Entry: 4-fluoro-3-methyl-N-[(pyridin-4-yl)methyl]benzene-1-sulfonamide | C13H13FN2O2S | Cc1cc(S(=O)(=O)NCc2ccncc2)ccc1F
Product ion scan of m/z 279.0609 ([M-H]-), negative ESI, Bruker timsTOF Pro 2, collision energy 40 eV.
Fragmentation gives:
(109.0457,100%) <C7H6F->
(173.0075,41%) <C7H6FO2S->
(78.0343,13%) <C5H4N->
(125.0414,7%)
(63.9616,5%) <O2S->
(64.9699,5%) <HO2S->
Collision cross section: 163.4
